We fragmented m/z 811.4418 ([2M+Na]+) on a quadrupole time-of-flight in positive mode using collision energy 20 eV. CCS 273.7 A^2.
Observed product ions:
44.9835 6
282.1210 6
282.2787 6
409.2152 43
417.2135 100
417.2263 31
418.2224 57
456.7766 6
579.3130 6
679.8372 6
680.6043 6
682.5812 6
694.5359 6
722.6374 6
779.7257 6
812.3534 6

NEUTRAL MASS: 394.2256
FORMULA: C24H30N2O3
